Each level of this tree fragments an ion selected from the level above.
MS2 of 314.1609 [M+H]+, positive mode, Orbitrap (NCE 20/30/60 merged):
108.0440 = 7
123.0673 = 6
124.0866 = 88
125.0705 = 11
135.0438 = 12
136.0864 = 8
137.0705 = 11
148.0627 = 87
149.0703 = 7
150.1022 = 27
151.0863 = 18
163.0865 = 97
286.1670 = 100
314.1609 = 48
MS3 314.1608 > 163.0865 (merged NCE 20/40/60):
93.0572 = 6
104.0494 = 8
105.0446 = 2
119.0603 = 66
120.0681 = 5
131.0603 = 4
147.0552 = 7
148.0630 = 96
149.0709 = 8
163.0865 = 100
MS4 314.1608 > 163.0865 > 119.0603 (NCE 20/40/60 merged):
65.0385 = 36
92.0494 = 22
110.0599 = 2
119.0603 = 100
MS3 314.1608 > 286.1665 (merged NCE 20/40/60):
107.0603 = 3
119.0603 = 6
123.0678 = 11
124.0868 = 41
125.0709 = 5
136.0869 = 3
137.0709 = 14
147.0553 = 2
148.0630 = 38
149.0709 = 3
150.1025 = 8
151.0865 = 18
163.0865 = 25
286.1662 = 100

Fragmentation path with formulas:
C16H20N5O2+ -(C7H9N3O)-> C9H11N2O+ -(C2H4O)-> C7H7N2+
C16H20N5O2+ -(CO)-> C15H20N5O+
What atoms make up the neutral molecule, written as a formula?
C16H19N5O2
Resolved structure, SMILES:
N1(c2ccnc(OC)c2)CCN(c2nc(C)cc(C)n2)CC1=O
